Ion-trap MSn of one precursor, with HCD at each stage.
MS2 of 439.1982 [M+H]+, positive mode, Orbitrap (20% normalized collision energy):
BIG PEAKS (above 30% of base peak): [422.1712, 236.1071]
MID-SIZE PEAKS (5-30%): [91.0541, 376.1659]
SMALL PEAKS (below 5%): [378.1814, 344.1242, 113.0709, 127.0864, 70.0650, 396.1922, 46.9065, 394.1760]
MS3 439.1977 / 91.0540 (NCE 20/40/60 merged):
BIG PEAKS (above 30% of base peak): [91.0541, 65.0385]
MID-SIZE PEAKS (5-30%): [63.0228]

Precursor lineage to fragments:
C23H27N4O5+, minus C16H20N4O5 gives C7H7+
{"formula": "C23H26N4O5", "name": "EiM08-11065", "smiles": "NC(=O)NCCCC(NC(=O)Cn1ccc2cc(OCc3ccccc3)ccc21)C(=O)O"}
